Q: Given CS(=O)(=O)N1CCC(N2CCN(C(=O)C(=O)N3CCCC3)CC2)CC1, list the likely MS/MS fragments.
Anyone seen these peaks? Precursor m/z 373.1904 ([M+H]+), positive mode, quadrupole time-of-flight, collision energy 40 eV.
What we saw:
82.065:6 83.073:8 84.081:77 98.061:42 108.012:33 113.072:11 134.028:2 153.102:5 162.059:100 164.055:7 169.098:37 195.114:11 212.139:22 224.139:7 274.120:5 330.148:8 373.191:14
Collision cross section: 188.3
